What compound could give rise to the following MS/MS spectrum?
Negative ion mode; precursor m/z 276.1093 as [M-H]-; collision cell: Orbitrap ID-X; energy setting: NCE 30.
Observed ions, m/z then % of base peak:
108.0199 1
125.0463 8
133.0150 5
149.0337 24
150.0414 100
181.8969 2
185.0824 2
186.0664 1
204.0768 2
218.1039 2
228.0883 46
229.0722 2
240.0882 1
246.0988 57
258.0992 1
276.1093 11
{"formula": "C12H15N5O3", "smiles": "C=C1C(CO)C(O)CC1n1cnc2c(=O)nc(N)[nH]c21", "name": "Entecavir"}
